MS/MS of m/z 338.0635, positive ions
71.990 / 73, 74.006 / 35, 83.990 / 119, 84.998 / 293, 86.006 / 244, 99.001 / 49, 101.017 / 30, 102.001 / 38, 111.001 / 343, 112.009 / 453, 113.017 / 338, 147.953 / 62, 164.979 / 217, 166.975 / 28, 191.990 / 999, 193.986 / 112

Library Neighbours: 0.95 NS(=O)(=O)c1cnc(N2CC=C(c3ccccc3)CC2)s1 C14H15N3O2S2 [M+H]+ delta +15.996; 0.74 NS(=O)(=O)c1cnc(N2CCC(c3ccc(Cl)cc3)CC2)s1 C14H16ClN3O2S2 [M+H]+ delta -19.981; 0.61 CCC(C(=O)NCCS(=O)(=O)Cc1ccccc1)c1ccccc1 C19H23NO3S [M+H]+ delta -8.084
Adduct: [M+H]+
Formula: C14H15N3O3S2
Fragments: 164.979 C3H5N2O2S2+, 147.953 C3H2NO2S2+, 113.017 C4H5N2S+, 112.009 C4H4N2S+, 111.001 C4H3N2S+, 86.006 C3H4NS+, 84.998 C3H3NS+, 83.990 C3H2NS+
Rdbe: 9
Smiles: NS(=O)(=O)c1cnc(N2CC=C(c3ccc(O)cc3)CC2)s1
Instrument: Bruker timsTOF Pro 2
Collision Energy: 60 eV
Ccs: 183.2
